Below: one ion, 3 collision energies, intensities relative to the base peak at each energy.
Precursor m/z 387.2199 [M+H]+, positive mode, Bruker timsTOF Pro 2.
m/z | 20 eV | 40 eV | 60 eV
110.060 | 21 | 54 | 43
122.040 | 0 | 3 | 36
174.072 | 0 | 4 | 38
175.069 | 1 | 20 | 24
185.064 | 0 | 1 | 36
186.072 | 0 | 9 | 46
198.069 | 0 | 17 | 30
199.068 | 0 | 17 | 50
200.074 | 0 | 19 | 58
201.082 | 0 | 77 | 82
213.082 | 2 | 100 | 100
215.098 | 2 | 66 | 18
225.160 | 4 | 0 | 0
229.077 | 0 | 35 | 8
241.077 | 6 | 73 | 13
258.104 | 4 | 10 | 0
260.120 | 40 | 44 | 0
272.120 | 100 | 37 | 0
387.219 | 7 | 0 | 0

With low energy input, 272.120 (C15H15FN3O+) is the prominent product ion; with high energy input, 213.082 (C13H10FN2+) is.
- Peak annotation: 272.120 C15H15FN3O+; 260.120 C14H15FN3O+; 258.104 C14H13FN3O+; 241.077 C14H10FN2O+; 229.077 C13H10FN2O+; 215.098 C13H12FN2+; 213.082 C13H10FN2+; 201.082 C12H10FN2+
- Which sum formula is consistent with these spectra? C21H27FN4O2
- Proposed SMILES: CC(C)CCC(=O)NCC1CC(=O)N(C)C1c1cnn(-c2ccc(F)cc2)c1
